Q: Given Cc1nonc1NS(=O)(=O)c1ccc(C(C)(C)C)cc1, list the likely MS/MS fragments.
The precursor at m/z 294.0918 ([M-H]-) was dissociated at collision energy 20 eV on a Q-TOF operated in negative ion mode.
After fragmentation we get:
197.0644 100 C10H13O2S-
213.0590 9
237.0701 4
253.0650 12
294.0917 16 C13H16N3O3S-
Ion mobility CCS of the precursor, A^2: 172.5
